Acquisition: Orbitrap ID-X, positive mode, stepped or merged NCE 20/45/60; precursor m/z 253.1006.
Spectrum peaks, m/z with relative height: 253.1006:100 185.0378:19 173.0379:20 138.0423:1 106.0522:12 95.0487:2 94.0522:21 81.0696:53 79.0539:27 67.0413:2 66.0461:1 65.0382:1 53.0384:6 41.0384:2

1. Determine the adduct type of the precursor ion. [M+H-H2O]+
2. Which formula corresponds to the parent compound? C12H18N2O3S
3. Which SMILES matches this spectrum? CS(=O)(=O)c1ccc(NCC2(O)CCCC2)nc1
